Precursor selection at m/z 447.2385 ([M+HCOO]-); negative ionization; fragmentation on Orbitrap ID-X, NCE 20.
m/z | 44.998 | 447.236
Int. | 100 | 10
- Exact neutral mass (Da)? 402.2406
- MolecularFormula: C24H34O5
- What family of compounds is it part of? Steroids and steroid derivatives / Steroid lactones
- Structural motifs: alcohol, steroid-type tetracycle
- What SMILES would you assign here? OC12CCC(c3ccc(=O)oc3)C1(C)CCC1C2CCC2(O)CC(O)CCC12C
- Identity: Telocinobufagin
